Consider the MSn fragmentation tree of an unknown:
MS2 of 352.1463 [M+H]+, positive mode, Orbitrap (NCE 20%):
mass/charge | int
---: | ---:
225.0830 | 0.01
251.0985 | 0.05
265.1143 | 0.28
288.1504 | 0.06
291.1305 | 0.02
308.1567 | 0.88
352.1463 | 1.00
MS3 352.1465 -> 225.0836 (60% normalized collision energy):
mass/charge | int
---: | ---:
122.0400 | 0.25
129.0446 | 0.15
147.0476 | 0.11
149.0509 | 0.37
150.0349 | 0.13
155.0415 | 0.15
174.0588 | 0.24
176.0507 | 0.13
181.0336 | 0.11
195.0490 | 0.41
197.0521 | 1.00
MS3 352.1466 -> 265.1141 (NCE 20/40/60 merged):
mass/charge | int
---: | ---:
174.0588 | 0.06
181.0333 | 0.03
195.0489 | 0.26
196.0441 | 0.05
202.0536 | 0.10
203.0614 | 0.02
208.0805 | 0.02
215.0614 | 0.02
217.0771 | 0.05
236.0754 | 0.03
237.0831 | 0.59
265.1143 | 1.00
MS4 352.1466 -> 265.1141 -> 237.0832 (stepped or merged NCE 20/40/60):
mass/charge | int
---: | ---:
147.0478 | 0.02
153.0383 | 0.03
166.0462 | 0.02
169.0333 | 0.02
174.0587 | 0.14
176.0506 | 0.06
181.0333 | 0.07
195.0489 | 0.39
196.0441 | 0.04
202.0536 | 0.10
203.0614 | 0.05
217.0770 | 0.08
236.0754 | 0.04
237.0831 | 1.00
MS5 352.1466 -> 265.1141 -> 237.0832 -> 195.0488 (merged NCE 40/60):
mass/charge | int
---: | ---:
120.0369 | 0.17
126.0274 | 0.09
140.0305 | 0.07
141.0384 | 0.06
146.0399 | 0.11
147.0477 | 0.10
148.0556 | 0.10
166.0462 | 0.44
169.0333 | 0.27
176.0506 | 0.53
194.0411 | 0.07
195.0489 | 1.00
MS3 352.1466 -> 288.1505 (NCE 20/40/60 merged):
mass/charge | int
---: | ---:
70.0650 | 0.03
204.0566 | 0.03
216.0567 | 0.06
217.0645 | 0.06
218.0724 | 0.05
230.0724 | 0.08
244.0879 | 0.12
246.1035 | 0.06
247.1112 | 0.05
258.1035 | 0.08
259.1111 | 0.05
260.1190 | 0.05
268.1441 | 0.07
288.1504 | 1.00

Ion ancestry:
C17H20F2N3O3+ -(C6H9NO2)-> C11H11F2N2O+
C17H20F2N3O3+ -(CHFO2)-> C16H19FN3O+
FORMULA: C17H19F2N3O3
CLASS: Quinoline carboxylic acids
NAME: lomefloxacin
SMILES: CCn1cc(C(=O)O)c(=O)c2cc(F)c(N3CCNC(C)C3)c(F)c21
